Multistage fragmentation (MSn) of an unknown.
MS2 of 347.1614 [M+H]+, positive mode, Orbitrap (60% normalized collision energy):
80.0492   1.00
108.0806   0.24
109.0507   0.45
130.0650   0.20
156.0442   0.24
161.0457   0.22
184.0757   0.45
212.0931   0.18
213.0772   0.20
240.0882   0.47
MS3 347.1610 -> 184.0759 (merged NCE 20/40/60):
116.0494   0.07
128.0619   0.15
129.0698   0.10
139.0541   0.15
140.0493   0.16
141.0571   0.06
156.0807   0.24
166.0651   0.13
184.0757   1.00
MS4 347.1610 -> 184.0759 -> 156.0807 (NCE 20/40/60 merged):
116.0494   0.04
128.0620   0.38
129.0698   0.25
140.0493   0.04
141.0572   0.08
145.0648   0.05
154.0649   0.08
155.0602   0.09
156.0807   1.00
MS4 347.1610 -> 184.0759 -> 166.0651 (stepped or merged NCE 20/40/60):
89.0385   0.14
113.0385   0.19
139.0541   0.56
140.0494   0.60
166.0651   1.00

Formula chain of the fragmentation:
C19H19N6O+ -(C7H9N5)-> C12H10NO+ -(CO)-> C11H10N+
C19H19N6O+ -(C7H9N5)-> C12H10NO+ -(H2O)-> C12H8N+
Which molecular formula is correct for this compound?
C19H18N6O
SMILES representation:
CC1=C(C(=O)Nc2ccccc2C)C(c2cccnc2)n2ncnc2N1
